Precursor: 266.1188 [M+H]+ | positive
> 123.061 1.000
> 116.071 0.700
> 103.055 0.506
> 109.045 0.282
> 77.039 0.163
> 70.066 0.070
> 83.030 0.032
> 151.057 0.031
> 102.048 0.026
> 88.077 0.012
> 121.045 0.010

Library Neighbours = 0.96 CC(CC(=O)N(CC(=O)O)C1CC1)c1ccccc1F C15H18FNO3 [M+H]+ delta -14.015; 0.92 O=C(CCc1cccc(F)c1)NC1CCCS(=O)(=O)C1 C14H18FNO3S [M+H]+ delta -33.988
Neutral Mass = 265.1114
Formula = C14H16FNO3
Fragments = 123.061 C8H8F+, 116.071 C5H10NO2+, 109.045 C7H6F+
Smiles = O=C(O)CN(C(=O)CCc1ccccc1F)C1CC1
Name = 2-[N-cyclopropyl-3-(2-fluorophenyl)propanamido]acetic acid
Instrument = Bruker timsTOF Pro 2
Collision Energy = stepped 20/40/60 eV
Ccs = 155.5
